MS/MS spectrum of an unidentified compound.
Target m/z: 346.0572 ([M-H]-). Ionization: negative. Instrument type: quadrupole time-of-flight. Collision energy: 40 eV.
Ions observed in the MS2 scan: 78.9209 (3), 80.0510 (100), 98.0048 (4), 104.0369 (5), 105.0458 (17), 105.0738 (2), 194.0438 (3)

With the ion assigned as [M-H]-, the free molecule has mass 346.0572 + 1.0073 = 347.0645.
Elemental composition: C16H18BrN3O, +3.3 ppm, RDBE 9.
Breaking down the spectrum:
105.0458 C6H5N2-, loss of C10H12BrNO
104.0369 C6H4N2-, loss of C10H13BrNO
80.0510 C5H6N-, loss of C11H11BrN2O
78.9209 Br-, loss of C16H17N3O; bromide
Output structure c1cc(C(=O)NC2CCN(c3ccccc3Br)C2)c(C)[nH]1, formula C16H18BrN3O.
